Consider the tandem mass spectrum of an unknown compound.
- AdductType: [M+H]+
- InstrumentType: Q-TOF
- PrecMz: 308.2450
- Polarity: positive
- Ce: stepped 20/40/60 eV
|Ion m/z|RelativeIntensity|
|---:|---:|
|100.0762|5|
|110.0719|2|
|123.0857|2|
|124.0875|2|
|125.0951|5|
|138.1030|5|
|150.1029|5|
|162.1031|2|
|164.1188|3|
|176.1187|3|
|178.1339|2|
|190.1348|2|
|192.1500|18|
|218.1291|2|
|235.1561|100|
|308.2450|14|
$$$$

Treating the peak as [M+H]+ leaves a neutral of 308.2450 - 1.0073 = 307.2377 Da.
10 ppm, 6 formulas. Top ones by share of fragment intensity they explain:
C16H29N5O +1.7 ppm, 97%
C14H34N3O2P -3.7 ppm, 66%
C15H33NO5 +6.0 ppm, 63%
Fragments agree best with C16H29N5O, which has 5 rings plus double bonds and a +1.7 ppm error.
My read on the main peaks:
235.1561 C12H19N4O+, loss of C4H11N
192.1500 C11H18N3+, loss of C5H12N2O
150.1029 C8H12N3+, loss of C8H18N2O
138.1030 C7H12N3+, loss of C9H18N2O
100.0762 C5H10NO+, loss of C11H20N4
The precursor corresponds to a C16H29N5O species with structure CC(C)c1nc(CC2CCN(C(=O)N(C)C(C)C)CC2)n[nH]1.
